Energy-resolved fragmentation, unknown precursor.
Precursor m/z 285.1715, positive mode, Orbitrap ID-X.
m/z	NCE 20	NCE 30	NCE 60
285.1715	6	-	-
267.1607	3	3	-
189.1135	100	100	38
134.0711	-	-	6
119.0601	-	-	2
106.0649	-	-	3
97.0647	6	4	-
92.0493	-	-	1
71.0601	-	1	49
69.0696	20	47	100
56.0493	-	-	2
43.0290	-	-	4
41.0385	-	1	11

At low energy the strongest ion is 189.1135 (C10H13N4+), but at high energy 69.0696 (C5H9+) outgrows it.
The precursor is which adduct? [M+H]+. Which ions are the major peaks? 189.1135 C10H13N4+; 69.0696 C5H9+; 41.0385 C3H5+. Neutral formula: C16H20N4O. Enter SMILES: c1(-c2ccccc2NC(=O)C2CCCC2)n[nH]c(CC)n1.
